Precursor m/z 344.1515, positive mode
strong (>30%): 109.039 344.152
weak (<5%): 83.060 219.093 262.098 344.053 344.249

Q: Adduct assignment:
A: [M+H]+
Q: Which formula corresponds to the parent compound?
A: C17H18FN5O2
Q: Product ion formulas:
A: 219.093 C12H12FN2O+; 109.039 C5H5N2O+
Q: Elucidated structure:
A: Cn1cc(C(=O)NC2CCN(c3nc4c(F)cccc4o3)CC2)cn1
Q: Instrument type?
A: Orbitrap ID-X
Q: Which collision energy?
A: 15% (normalized)
